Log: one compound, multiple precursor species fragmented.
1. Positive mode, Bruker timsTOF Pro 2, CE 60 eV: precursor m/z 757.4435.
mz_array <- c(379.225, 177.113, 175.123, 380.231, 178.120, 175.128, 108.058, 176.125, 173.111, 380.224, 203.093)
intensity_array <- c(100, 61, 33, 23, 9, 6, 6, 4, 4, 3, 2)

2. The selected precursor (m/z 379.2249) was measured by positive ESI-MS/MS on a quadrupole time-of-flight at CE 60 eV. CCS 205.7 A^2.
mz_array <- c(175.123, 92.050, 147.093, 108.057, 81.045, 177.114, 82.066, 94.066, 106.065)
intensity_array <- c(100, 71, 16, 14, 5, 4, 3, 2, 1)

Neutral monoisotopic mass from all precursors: 378.2181 from 757.4435 as [2M+H]+, 378.2176 from 379.2249 as [M+H]+.
{"formula": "C21H26N6O", "fragments": "from the [M+H]+ precursor, 177.114 C9H13N4+, 175.123 C11H15N2+, 147.093 C9H11N2+, 92.050 C6H6N+", "smiles": "CC(C)c1nnc2ccc(NC(=O)C3CCCCN3Cc3ccncc3)cn12"}
